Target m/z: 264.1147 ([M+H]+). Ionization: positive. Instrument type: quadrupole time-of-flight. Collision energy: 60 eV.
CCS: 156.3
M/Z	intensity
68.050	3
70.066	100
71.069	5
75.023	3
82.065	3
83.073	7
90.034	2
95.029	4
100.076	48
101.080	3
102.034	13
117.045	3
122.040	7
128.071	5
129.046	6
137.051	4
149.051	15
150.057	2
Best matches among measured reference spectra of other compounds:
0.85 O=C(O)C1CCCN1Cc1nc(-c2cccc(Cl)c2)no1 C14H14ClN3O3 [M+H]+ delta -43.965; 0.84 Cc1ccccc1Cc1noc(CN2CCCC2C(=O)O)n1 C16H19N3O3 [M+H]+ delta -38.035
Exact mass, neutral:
263.1070
Which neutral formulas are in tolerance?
C13H14FN3O2 (+1.6 ppm), C8H17F4N3S (-1.9 ppm), C10H15F2N3O3 (-2.8 ppm), C10H18ClF4N (+3.9 ppm), C8H17N5O3S (+8.4 ppm); 15 CHNOPSFCl formulas within 10 ppm
Which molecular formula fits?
C13H14FN3O2
Calculated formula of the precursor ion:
C13H15FN3O2+
Identify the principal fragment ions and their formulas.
149.051 C8H6FN2+, 102.034 C7H4N+, 100.076 C5H10NO+, 83.073 C5H9N+, 70.066 C4H8N+
Signature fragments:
70.066 = pyrrolinium (proline/pyrrolidine immonium)
Sum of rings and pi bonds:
8
Molecular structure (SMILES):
O=C(O)C1CCCN1Cc1nc2c(F)cccc2[nH]1
